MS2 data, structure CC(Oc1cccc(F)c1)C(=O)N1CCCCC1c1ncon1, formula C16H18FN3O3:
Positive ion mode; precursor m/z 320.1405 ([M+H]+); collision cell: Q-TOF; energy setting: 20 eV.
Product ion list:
w, ≤ 5 %: 126.1040 [C6H12N3+], 208.1089
m, 5–30 %: 137.0711 [C7H9N2O+], 152.0829, 163.0873, 222.1289 [C13H17FNO+]
s, > 30 %: 84.0809 [C5H10N+], 139.0561 [C8H8FO+], 154.0982, 180.1138, 250.1241 [C14H17FNO2+], 320.1409 [C16H19FN3O3+]
